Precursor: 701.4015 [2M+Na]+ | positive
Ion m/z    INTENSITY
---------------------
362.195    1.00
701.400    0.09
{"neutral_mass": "339.2059", "formula": "C19H25N5O", "instrument": "Bruker timsTOF Pro 2", "collision_energy": "20 eV", "ccs": "276.8"}
